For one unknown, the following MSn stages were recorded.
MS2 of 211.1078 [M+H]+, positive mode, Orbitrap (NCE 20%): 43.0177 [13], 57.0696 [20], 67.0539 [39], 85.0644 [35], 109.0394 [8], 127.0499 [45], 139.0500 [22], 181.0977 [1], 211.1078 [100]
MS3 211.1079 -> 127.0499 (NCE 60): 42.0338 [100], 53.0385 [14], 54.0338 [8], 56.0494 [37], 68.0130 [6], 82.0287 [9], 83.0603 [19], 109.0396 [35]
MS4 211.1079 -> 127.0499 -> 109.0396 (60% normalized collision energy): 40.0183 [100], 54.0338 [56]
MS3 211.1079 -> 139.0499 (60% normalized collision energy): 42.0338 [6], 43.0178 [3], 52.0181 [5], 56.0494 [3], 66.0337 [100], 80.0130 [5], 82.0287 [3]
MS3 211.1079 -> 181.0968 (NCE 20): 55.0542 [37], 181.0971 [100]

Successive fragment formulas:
C10H15N2O3+ -(C5H8O)-> C5H7N2O2+ -(H2O)-> C5H5N2O+
C10H15N2O3+ -(C4H8O)-> C6H7N2O2+
C10H15N2O3+ -(CH2O)-> C9H13N2O2+
Suggest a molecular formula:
C10H14N2O3
Canonical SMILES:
Cc1c(C(=O)O)cnn1C1CCOCC1
